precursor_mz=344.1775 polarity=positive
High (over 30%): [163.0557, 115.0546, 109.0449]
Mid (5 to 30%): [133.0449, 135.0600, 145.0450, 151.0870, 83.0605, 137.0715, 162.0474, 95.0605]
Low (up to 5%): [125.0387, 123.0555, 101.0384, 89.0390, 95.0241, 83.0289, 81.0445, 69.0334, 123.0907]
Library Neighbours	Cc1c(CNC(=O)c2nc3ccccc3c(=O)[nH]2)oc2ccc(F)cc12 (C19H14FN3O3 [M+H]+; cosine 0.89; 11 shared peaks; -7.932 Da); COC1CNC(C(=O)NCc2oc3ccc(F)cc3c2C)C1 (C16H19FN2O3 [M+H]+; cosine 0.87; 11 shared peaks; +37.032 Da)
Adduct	[M+H]+
Formula	C19H22FN3O2
Name	[(5-fluoro-3-methyl-1-benzofuran-2-yl)methyl]({[(2R,3S)-2-(1-methyl-1H-pyrazol-5-yl)oxolan-3-yl]methyl})amine
Smiles	Cc1c(CNCC2CCOC2c2ccnn2C)oc2ccc(F)cc12
Instrument	Bruker timsTOF Pro 2
Collision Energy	60 eV
Ccs	173.2
